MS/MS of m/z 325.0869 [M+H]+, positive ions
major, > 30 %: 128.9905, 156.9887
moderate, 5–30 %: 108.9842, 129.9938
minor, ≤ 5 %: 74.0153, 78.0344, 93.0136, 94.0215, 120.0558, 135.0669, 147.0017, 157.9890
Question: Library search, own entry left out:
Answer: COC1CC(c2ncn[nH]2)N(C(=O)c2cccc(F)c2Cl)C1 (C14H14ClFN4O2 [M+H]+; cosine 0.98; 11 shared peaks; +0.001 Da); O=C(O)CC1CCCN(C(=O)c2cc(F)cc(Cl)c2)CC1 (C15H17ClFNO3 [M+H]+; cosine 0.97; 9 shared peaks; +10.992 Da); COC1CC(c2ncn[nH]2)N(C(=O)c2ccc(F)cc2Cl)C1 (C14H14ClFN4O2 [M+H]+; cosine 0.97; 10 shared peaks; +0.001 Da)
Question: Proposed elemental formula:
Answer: C14H14ClFN4O2
Question: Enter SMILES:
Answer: Fc1cc(Cl)cc(C(=O)N2CC(OC)CC2c2ncn[nH]2)c1
Question: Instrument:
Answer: Bruker timsTOF Pro 2
Question: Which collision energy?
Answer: 60 eV
Question: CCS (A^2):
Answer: 173.1
